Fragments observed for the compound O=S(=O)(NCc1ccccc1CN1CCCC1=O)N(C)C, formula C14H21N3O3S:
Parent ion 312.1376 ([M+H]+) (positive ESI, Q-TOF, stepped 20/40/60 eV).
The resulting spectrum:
high	105.071,188.109
mid	103.055,118.066,187.124,267.081
low	77.039,79.055,91.055,117.059
Collision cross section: 165.9
